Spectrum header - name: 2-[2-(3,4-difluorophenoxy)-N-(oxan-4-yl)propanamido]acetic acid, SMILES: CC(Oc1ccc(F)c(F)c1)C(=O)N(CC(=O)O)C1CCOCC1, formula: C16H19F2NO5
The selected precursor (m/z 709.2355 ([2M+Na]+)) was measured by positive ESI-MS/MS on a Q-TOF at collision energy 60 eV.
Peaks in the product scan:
136.0740 <100%> C6H11NNaO+, 366.1121 <24%> C16H19F2NNaO5+, 178.0844 <7%> C8H13NNaO2+, 260.0726 <2%> C11H12F2NO4+
